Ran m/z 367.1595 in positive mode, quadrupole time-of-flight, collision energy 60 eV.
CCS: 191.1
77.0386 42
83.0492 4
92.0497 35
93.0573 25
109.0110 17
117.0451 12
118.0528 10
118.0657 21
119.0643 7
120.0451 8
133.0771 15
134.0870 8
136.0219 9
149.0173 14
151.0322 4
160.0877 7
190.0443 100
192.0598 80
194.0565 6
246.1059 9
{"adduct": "[M+H]+", "neutral_mass": "366.1514", "candidate_formulas": "C20H22N4OS (+2.2 ppm), C17H20F6N2 (-2.3 ppm), C16H27FO6S (+2.7 ppm), C14H27ClN4O3S (+8.1 ppm); 82 CHNOPSFCl formulas within 10 ppm", "formula": "C20H22N4OS", "smiles": "c1cccc(-n2c(C)nnc2SC(C(=O)Nc2ccccc2)C(C)C)c1"}
